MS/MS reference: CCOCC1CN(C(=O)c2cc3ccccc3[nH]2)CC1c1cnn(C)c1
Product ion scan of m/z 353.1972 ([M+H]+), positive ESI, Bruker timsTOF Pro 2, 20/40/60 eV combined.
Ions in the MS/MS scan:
210.161; 100 C11H20N3O+,
144.045; 74 C9H6NO+,
181.134; 32 C10H17N2O+,
353.198; 32 C20H25N4O2+,
116.050; 23 C8H6N+,
89.039; 22,
135.092; 21 C8H11N2+,
95.061; 14 C5H7N2+,
236.140; 14 C12H18N3O2+,
147.092; 10 C9H11N2+,
164.119; 10 C9H14N3+,
121.076; 9 C7H9N2+,
190.097; 6 C10H12N3O+,
307.156; 4 C18H19N4O+,
94.066; 3 C6H8N+,
133.076; 3 C8H9N2+
